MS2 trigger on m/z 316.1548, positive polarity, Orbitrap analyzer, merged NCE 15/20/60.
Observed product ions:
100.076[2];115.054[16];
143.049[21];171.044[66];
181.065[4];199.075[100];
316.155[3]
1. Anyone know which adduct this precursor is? [M+H]+
2. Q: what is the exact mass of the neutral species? 315.1471
3. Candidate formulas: C10H23ClFN5O3 (+0.6 ppm), C11H27ClN3O3P (-1.1 ppm), C18H21NO4 (+1.5 ppm), C16H26FNS2 (-4.9 ppm); 17 CHNOPSFCl formulas within 5 ppm
4. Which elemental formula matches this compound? C18H21NO4
5. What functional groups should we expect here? amide, alcohol, benzene ring, piperidine
6. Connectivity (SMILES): c1(C(=O)N2CC(O)CC(O)C2)c(OCC)ccc2ccccc12
7. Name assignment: (3R,5S)-1-(2-ethoxynaphthalene-1-carbonyl)piperidine-3,5-diol
